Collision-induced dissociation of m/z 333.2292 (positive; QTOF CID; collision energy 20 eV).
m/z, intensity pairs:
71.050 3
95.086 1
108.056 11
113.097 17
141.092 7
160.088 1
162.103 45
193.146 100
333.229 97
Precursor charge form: [M+H]+. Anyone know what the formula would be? C18H28N4O2. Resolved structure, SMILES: CCC1OCCCC1C(=O)N(C)C1CCN(c2cnccn2)CC1. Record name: 2-ethyl-N-methyl-N-[1-(pyrazin-2-yl)piperidin-4-yl]oxane-3-carboxamide.
